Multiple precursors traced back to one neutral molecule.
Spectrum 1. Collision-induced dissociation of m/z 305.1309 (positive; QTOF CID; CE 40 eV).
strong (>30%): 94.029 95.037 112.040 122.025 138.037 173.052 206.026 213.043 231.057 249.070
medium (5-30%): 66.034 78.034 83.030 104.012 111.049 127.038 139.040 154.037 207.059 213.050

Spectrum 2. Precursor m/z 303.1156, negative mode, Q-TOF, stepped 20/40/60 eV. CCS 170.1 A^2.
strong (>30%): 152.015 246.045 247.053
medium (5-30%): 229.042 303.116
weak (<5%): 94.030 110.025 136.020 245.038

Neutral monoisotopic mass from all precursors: 304.1236 from 305.1309 as [M+H]+; 304.1229 from 303.1156 as [M-H]-.
Formula: C16H17FN2O3
Fragments: from the [M-H]- precursor, 247.053 C12H8FN2O3-; 246.045 C12H7FN2O3-; 229.042 C12H6FN2O2-; 152.015 C7H3FNO2-
Smiles: CC(C)(C)Oc1cc(F)ccc1NC(=O)c1cc[nH]c(=O)c1
Name: N-[2-(tert-butoxy)-4-fluorophenyl]-2-oxo-1,2-dihydropyridine-4-carboxamide
